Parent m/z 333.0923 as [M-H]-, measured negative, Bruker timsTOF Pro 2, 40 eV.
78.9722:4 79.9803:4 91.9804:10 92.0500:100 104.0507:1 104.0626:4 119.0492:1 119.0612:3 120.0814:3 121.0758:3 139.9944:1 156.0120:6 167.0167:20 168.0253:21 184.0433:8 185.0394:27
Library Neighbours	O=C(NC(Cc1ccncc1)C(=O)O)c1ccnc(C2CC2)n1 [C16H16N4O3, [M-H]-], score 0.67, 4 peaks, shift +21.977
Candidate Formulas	C24H14O2 (+0.6 ppm), C8H18Cl2F2N8 (-1.1 ppm), C10H17F3N2O7 (+2.4 ppm), C16H18N2O4S (+2.5 ppm); 90 CHNOPSFCl formulas within 10 ppm
Formula	C16H18N2O4S
Fragments	184.0433 C8H10NO2S-, 168.0253 C8H8O2S-, 167.0167 C8H7O2S-, 92.0500 C6H6N-, 91.9804 CH2NO2S-
Smiles	CCc1ccc(S(=O)(=O)NCCc2ccccn2)cc1C(=O)O
